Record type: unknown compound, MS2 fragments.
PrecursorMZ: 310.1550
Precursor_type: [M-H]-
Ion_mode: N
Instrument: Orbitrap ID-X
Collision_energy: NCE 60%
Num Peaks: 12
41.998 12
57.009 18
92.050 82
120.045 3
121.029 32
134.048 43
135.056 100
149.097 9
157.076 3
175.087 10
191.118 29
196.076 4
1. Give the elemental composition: C18H21N3O2
2. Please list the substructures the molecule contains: amide; urea; benzene ring
3. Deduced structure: CC(C)(C)N(NC(=O)Nc1ccccc1)C(=O)c1ccccc1
4. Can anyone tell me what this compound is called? 2-benzoyl-2-tert-butyl-N-phenylhydrazinecarboxamide
